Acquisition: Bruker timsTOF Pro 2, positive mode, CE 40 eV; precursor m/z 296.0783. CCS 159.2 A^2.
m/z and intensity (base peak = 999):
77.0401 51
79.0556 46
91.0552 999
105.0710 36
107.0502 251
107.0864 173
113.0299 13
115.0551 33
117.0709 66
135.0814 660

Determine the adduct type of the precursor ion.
[M+H]+
Theoretical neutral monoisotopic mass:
295.0701
Looking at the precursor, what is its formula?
C14H18NO2S2+
Which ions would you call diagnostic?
91.0552 = benzyl/tropylium, 77.0401 = phenyl
From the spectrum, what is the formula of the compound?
C14H17NO2S2
Number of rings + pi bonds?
7
Structure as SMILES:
CCOc1ccccc1CS(=O)Cc1csc(C)n1
